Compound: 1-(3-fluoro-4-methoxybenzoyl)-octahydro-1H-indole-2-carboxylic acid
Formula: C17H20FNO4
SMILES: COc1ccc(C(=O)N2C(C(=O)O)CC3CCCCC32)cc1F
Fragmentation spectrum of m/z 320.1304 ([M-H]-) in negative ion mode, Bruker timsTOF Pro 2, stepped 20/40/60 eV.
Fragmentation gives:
m/z: 75.024, 89.004, 105.035, 110.018, 125.041, 136.020, 150.093, 177.024, 232.114, 244.114, 259.101, 260.109, 261.117, 274.124, 276.140, 320.130
RelativeIntensity: 3, 2, 6, 44, 47, 2, 3, 3, 22, 2, 2, 2, 11, 3, 36, 100
label: C6H3-, C6HO-, C7H5O-, C6H3FO-, C7H6FO-, C7H3FNO-, C9H12NO-, C9H4FNO2-, C14H15FNO-, C15H15FNO-, C15H14FNO2-, C15H15FNO2-, C15H16FNO2-, C16H17FNO2-, C16H19FNO2-, C17H19FNO4-
Ion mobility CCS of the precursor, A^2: 178.5
